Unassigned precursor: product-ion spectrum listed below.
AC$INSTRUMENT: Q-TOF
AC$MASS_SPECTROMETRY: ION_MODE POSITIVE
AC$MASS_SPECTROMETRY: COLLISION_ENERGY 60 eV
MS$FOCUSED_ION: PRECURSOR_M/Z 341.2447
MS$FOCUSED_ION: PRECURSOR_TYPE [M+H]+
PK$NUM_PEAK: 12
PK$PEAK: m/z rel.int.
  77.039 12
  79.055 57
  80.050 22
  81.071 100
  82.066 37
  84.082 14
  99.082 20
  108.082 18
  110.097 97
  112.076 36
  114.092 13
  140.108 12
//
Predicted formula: C18H32N2O4. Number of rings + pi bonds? 4. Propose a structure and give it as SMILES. CCN1CCC2OCCN(C(=O)C(C)OCC3CCCCO3)C2C1.
